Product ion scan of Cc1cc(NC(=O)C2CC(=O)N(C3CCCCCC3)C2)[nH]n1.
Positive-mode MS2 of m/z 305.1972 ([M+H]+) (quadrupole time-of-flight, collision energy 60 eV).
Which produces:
81.0448	3.1
97.1013	2.2
98.0715	37.1
108.0556	3.5
110.0713	8.6
124.0511	8.5
134.0715	100.0
152.0821	17.9
CCS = 180.0
